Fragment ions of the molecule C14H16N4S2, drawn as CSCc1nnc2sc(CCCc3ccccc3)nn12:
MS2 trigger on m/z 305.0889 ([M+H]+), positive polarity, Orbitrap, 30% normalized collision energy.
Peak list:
strong (>30%): 83.990 257.086 [C13H13N4S+] 305.089 [C14H17N4S2+]
medium (5-30%): 232.090 258.093 [C13H14N4S+]
